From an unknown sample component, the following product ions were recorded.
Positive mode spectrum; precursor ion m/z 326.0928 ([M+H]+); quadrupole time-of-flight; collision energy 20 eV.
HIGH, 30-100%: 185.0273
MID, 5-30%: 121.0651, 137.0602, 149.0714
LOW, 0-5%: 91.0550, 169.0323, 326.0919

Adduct [M+H]+ -> M = 326.0928 - 1.0073 = 325.0855 Da
Of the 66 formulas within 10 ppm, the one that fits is C12H15N5O4S (+3.2 ppm, RDBE 8).
Major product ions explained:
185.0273 C8H9O3S+, loss of C4H7N5O
121.0651 C8H9O+, loss of C4H7N5O3S
91.0550 C7H7+, loss of C5H9N5O4S
Candidate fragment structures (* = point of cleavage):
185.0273 *S(=O)(=O)c1ccc(OC)c(C)c1
121.0651 *c1ccc(OC)c(C)c1
91.0550 *c1ccc(*)c(C)c1
Formula C12H15N5O4S - structure CNC(=O)c1nn[nH]c1NS(=O)(=O)c1ccc(OC)c(C)c1.
